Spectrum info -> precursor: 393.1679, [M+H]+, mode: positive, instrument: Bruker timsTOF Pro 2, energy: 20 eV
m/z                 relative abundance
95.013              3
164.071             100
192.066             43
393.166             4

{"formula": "C20H20N6O3", "fragments": "192.066 C10H10NO3+, 164.071 C9H10NO2+", "smiles": "n1nnc(-c2cccc(NC(=O)C3CCCN3C(=O)c3ccco3)c2)n1C1CC1"}
